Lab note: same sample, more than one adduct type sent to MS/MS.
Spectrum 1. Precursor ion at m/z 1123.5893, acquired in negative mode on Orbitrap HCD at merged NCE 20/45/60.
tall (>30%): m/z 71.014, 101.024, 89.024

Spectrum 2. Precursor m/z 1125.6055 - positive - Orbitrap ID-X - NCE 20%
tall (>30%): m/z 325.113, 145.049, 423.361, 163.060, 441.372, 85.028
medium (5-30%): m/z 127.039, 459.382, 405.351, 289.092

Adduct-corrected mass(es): 1124.5966 from 1123.5893 as [M-H]-; 1124.5982 from 1125.6055 as [M+H]+.
{"formula": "C54H92O24", "fragments": "from the [M-H]- precursor, 101.024 C4H5O3-, 89.024 C3H5O3-, 71.014 C3H3O2-", "class": "Steroids and steroid derivatives", "smiles": "CC(CCC(OC1OC(COC2OC(CO)C(O)C(O)C2O)C(O)C(O)C1OC1OC(CO)C(O)C(O)C1O)C(C)(C)O)C1CCC2(C)C3CC=C4C(CCC(OC5OC(CO)C(O)C(O)C5O)C4(C)C)C3(C)C(O)CC12C", "name": "Siamenoside I", "main_genus": "Siraitia"}
